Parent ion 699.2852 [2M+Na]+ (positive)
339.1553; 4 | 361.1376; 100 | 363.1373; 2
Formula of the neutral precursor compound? C14H24F2N2O3S
Which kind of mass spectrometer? Bruker timsTOF Pro 2
Energy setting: 40 eV
CCS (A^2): 249.4
